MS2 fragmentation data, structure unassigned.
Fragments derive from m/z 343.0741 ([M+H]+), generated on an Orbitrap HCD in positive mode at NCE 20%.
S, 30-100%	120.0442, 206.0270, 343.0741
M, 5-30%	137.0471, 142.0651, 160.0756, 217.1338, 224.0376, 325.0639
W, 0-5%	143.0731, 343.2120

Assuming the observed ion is [M+H]+, M is 343.0741 - 1.0073 = 342.0668 Da.
formula_candidates=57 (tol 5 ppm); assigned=C17H14N2O4S; error=-1.8 ppm; rdbe=12
Assigned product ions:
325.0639 C17H13N2O3S+, loss of water (H2O)
206.0270 C10H8NO2S+, loss of C7H7NO2
142.0651 C10H8N+, loss of C7H7NO4S
137.0471 C7H7NO2+, loss of C10H8NO2S
120.0442 C7H6NO+, loss of C10H9NO3S
Final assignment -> 3-(6-methylquinoline-8-sulfonamido)benzoic acid, C17H14N2O4S, c1ccc(NS(=O)(=O)c2cc(C)cc3cccnc23)cc1C(=O)O
